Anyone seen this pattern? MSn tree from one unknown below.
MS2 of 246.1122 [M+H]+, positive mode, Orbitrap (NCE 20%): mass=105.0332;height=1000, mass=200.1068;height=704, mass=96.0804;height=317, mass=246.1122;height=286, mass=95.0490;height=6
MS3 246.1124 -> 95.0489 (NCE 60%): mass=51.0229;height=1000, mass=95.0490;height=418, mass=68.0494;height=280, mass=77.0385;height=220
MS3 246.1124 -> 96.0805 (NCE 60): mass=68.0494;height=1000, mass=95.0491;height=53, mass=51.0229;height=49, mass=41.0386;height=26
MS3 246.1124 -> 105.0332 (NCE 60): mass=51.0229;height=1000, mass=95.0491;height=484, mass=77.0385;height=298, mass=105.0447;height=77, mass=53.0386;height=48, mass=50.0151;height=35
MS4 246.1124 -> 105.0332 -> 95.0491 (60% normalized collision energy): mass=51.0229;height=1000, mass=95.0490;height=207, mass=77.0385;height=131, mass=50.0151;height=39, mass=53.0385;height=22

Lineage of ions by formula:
C14H16NO3+ -(C8H9NO2)-> C6H7O+
C14H16NO3+ -(C8H6O3)-> C6H10N+
C14H16NO3+ -(C7H11NO2)-> C7H5O+
FORMULA	C14H15NO3
SMILES	O=C(O)C1C2CCC(C2)N1C(=O)c1ccccc1
